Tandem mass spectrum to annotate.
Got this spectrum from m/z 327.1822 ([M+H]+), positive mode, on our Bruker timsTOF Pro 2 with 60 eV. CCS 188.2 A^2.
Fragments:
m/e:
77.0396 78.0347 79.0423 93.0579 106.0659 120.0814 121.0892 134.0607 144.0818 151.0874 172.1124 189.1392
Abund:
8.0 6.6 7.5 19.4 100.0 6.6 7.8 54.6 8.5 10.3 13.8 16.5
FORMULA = C18H22N4O2
GROUPS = amide, pyridine
SMILES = CCc1cnccc1C(=O)NC1(c2noc(C3CC3)n2)CCCC1
